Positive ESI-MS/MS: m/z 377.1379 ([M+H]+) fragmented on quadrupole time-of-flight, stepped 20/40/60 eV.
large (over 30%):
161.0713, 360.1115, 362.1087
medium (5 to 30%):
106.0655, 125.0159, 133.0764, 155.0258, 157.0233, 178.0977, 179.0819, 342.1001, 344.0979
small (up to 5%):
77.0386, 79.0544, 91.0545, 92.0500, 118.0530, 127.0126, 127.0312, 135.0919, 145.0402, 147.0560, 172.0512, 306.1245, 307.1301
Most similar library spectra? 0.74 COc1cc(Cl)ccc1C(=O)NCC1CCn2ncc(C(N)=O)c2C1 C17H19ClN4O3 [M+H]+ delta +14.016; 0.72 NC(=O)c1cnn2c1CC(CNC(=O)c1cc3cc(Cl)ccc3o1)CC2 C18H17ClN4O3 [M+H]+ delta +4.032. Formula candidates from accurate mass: C18H21ClN4O3 (+1.1 ppm), C13H26FO9P (+2.1 ppm), C10H26Cl2N8OS (-5.6 ppm), C14H25ClN6S2 (+9.5 ppm); 125 CHNOPSFCl formulas within 10 ppm. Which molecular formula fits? C18H21ClN4O3. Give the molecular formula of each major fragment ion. 360.1115 C18H19ClN3O3+; 342.1001 C18H17ClN3O2+; 161.0713 C9H9N2O+; 155.0258 C8H8ClO+; 125.0159 C7H6Cl+. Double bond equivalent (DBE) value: 10. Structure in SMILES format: c1(C(N)=O)cnn2c1CC(CNC(=O)Cc1c(Cl)cccc1OC)CC2.
